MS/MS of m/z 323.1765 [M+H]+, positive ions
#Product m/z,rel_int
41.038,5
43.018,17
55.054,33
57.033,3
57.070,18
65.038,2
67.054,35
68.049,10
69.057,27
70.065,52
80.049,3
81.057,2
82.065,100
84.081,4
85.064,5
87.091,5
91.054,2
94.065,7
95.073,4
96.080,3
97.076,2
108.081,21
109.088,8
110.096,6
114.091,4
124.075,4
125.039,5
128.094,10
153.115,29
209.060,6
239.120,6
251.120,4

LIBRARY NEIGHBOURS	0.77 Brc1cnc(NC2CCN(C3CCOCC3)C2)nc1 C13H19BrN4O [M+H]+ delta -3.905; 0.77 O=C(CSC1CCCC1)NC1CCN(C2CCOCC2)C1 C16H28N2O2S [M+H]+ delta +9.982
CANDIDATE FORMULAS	C17H23FN2O3 (-0.1 ppm), C14H28Cl2N4 (+0.4 ppm), C18H27O3P (-1.7 ppm), C12H23F5N2O2 (+3.9 ppm), C10H20F2N8O2 (+4.6 ppm); 14 CHNOPSFCl formulas within 5 ppm
FORMULA	C17H23FN2O3
FRAGMENTS	153.115 C9H15NO+, 108.081 C7H10N+, 82.065 C5H8N+, 70.065 C4H8N+, 69.057 C4H7N+, 67.054 C5H7+, 57.070 C4H9+, 55.054 C4H7+
RDBE	7
GROUPS	amide; tertiary amine; benzene ring; pyrrolidine; aryl fluoride
SMILES	O=C(COc1ccc(F)cc1)NC1CCN(C2CCOCC2)C1
INSTRUMENT	Orbitrap ID-X
COLLISION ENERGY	NCE 60%
